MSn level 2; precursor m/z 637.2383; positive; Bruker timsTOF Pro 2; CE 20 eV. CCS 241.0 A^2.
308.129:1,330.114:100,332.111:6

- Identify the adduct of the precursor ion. [2M+Na]+
- What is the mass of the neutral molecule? 307.1242
- Which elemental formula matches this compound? C16H21NO3S
